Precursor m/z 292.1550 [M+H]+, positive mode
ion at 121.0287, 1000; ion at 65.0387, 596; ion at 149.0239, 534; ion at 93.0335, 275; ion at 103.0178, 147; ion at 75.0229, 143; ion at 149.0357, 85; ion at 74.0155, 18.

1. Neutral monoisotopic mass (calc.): 291.1471
2. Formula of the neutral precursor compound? C16H21NO4
3. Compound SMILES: CCOCC1CCCN(C(=O)c2ccc(C(=O)O)cc2)C1
4. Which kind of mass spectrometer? Bruker timsTOF Pro 2
5. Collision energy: 60 eV
6. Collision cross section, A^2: 168.0
